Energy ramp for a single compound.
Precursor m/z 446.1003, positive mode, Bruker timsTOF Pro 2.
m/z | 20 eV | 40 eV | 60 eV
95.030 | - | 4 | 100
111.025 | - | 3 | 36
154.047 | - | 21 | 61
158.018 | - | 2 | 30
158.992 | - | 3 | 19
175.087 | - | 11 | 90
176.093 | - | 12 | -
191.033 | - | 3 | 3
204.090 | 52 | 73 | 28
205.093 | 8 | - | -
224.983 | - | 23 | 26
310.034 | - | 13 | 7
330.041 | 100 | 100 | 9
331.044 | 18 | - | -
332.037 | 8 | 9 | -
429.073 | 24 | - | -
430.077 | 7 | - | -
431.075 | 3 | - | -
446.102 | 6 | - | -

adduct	[M+NH4]+
fragments	429.073 C18H16F3N2O5S+; 330.041 C14H11F3NO3S+; 310.034 C14H10F2NO3S+; 224.983 C7H4F3O3S+
formula	C18H15F3N2O5S
smiles	O=C1CCC(=O)N1Cc1ccc(NS(=O)(=O)c2ccccc2OC(F)(F)F)cc1
